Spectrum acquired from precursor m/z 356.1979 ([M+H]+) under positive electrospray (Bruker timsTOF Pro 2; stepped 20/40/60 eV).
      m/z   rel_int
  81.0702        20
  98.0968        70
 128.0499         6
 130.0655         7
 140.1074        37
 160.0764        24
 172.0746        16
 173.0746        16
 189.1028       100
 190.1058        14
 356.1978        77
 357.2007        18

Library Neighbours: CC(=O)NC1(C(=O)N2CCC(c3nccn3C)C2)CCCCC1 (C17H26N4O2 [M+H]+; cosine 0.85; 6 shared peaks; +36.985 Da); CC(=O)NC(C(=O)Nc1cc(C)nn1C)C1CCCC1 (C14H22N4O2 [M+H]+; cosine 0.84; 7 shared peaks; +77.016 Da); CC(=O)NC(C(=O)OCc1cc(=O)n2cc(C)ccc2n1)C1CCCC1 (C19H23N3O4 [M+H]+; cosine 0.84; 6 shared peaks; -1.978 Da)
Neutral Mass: 355.1896
Formula: C20H25N3O3
Name: 2-cyclopentyl-2-acetamido-N-[(2-methoxyquinolin-4-yl)methyl]acetamide
Smiles: COc1cc(CNC(=O)C(NC(C)=O)C2CCCC2)c2ccccc2n1
